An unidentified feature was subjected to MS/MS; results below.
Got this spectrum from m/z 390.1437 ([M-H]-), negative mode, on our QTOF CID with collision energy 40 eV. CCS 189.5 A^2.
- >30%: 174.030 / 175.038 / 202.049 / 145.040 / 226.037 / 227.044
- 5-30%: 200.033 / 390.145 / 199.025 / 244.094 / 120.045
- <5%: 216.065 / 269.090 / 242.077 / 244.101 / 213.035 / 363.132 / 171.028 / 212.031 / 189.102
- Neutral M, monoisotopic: 391.1508
- What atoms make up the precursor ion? C20H19F3N3O2-
- Key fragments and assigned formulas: 216.065 C10H9F3NO-; 202.049 C9H7F3NO-; 200.033 C9H5F3NO-; 175.038 C8H6F3O-; 145.040 C8H5N2O-
- Propose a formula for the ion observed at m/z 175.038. C8H6F3O-
- How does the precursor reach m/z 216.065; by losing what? C10H10N2O
- Formula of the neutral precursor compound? C20H20F3N3O2
- What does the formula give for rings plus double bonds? 11
- Which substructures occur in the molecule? phenol; tertiary amine; benzene ring; trifluoromethyl
- Structure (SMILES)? CC(C)N(Cc1cc(O)cc(C(F)(F)F)c1)Cc1nnc(-c2ccccc2)o1
